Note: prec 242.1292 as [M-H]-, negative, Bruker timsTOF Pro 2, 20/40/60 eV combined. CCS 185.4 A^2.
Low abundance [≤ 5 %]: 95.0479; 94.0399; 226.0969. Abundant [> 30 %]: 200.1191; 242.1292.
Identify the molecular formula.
C14H17N3O
Major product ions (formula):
200.1191 C12H14N3-
What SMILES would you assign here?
CC(=O)Nc1cc(CCc2ccccc2C)n[nH]1
Which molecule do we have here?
N-{3-[2-(2-methylphenyl)ethyl]-1H-pyrazol-5-yl}acetamide
